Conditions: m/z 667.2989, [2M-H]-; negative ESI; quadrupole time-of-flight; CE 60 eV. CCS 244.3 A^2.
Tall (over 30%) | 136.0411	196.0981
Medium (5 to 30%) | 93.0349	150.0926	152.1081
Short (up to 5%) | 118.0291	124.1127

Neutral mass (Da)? 334.1529. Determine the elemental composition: C17H22N2O5. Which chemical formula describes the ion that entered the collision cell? C34H43N4O10-. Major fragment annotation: 196.0981 C10H14NO3-, 152.1081 C9H14NO-, 136.0411 C7H6NO2-. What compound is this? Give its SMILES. CC1CCCN(C(=O)CCOc2ccc(C(N)=O)cc2)C1C(=O)O.
